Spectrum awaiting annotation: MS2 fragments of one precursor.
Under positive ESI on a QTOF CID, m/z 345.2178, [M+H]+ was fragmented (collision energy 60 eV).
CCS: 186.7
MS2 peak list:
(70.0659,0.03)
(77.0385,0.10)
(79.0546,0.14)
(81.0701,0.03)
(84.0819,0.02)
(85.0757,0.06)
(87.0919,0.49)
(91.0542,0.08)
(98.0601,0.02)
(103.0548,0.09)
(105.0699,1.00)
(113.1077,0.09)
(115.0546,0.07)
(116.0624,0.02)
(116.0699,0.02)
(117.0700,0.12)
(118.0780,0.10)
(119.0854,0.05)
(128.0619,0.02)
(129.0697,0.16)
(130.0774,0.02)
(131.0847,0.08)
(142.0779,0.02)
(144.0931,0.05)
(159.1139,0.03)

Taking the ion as [M+H]+, the neutral mass is 345.2178 - 1.0073 = 344.2105 Da.
We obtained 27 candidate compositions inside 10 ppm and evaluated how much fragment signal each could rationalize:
C20H28N2O3 +1.5 ppm, 100%
C18H25FN6 -5.7 ppm, 98%
C16H24N8O +9.3 ppm, 99%
Coverage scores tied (C20H28N2O3, C16H24N8O); formula set to C20H28N2O3 (+1.5 ppm, RDBE 8).
Explained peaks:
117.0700 C9H9+, loss of C11H20N2O3
115.0546 C9H7+, loss of C11H22N2O3
113.1077 C6H13N2+, loss of C14H16O3
105.0699 C8H9+, loss of C12H20N2O3
103.0548 C8H7+, loss of C12H22N2O3
91.0542 C7H7+, loss of C13H22N2O3; benzyl/tropylium
87.0919 C4H11N2+, loss of C16H18O3
79.0546 C6H7+, loss of C14H22N2O3
77.0385 C6H5+, loss of C14H24N2O3; phenyl
Record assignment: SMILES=Cc1ccccc1CC(=O)N1CCN(C(=O)C(C)OCC2CC2)CC1; formula=C20H28N2O3
